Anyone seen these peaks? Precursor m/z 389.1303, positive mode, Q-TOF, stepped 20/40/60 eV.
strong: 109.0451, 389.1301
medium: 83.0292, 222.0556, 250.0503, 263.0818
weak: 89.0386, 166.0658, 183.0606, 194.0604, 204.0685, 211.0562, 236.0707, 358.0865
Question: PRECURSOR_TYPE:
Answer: [M+H]+
Question: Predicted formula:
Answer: C23H17FN2O3
Question: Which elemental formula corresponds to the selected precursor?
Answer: C23H18FN2O3+
Question: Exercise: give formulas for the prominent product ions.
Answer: 263.0818 C16H11N2O2+; 250.0503 C15H8NO3+; 109.0451 C7H6F+
Question: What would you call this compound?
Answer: 3-(1,3-dioxo-2,3-dihydro-1H-isoindol-2-yl)-N-[(3-fluorophenyl)methyl]-N-methylbenzamide
Question: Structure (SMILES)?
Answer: CN(Cc1cccc(F)c1)C(=O)c1cccc(N2C(=O)c3ccccc3C2=O)c1
